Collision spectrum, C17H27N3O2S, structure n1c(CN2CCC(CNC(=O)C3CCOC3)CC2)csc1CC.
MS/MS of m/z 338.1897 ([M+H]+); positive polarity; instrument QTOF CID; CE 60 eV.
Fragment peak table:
70.996:999|96.082:89 <C6H10N+>|98.097:26 <C6H12N+>|110.097:49 <C7H12N+>|126.038:760 <C6H8NS+>|128.035:45
Ion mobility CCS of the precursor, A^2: 182.8
